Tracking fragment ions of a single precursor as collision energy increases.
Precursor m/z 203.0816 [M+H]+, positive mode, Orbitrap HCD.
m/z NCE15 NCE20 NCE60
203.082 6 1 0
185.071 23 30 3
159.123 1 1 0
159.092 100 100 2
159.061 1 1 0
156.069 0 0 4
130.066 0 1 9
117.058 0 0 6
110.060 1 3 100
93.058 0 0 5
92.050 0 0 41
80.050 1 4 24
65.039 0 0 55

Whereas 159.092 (C10H11N2+) is the most intense fragment under gentle conditions, 110.060 (C6H8NO+) prevails under harsh ones.
1. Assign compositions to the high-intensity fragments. 185.071 C11H9N2O+; 159.092 C10H11N2+; 110.060 C6H8NO+; 92.050 C6H6N+; 80.050 C5H6N+; 65.039 C5H5+
2. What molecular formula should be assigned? C11H10N2O2
3. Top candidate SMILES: n1ccccc1Cn1cccc1C(=O)O
